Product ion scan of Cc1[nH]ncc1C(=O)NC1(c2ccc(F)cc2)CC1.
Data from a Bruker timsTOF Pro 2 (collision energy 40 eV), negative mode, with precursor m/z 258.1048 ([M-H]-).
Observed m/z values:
81.0467	100
95.0306	16	C6H4F-
148.0565	13	C9H7FN-
108.0326	4	C5H4N2O-
106.0407	4	C5H4N3-
CCS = 165.2
